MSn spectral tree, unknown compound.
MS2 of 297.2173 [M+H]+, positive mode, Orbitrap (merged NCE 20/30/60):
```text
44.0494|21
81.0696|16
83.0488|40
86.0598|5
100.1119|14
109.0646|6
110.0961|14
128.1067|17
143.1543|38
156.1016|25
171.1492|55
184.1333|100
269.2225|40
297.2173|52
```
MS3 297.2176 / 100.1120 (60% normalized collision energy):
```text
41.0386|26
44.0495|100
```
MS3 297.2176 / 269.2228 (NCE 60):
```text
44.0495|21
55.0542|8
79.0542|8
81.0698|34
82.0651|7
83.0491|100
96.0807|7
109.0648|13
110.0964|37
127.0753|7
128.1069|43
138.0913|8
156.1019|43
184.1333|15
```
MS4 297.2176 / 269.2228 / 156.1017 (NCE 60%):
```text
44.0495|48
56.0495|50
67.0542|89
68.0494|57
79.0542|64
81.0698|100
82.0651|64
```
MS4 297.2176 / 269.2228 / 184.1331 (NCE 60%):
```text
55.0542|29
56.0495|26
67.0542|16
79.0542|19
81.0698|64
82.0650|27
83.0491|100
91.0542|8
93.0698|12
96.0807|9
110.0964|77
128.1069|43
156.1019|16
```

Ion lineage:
C16H29N2O3+, minus C10H15NO3 gives C6H14N+
C16H29N2O3+, minus CO gives C15H29N2O2+, minus C7H15N gives C8H14NO2+
C16H29N2O3+, minus CO gives C15H29N2O2+, minus C5H11N gives C10H18NO2+
1. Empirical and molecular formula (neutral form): C16H28N2O3
2. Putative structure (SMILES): CC(C)CC1C(=O)NCCCN1C(=O)CCC1CCOC1
